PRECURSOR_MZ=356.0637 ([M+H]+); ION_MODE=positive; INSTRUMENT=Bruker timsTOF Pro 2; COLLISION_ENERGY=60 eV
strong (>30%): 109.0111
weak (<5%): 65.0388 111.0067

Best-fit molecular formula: C16H13N5OS2. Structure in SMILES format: Cn1c(SCc2coc(-c3cccs3)n2)nnc1-c1ccncc1. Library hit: 4-[4-methyl-5-({[2-(thiophen-2-yl)-1,3-oxazol-4-yl]methyl}sulfanyl)-4H-1,2,4-triazol-3-yl]pyridine.
